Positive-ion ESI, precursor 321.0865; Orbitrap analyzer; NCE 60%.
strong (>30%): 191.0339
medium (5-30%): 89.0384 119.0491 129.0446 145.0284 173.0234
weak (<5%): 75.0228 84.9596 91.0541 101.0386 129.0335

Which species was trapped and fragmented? [M+H]+
Give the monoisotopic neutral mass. 320.0797
From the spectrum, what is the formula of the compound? C18H12N2O4
Q: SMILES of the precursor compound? COc1ccc(-c2noc(-c3cc4ccccc4oc3=O)n2)cc1
